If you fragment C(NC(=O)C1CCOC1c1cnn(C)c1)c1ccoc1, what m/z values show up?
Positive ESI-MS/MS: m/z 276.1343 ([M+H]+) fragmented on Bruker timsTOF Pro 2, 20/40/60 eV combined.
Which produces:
mz,intensity,formula
81.0340,37,C5H5O+
94.0654,4,C6H8N+
95.0608,7,C5H7N2+
121.0764,2,C7H9N2+
123.0919,3,C7H11N2+
133.0764,2,C8H9N2+
135.0922,17,C8H11N2+
153.1028,51,C8H13N2O+
179.0825,2,C9H11N2O2+
190.0980,2,C10H12N3O+
194.0820,2,C10H12NO3+
276.1349,100,C14H18N3O3+
Collision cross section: 169.2
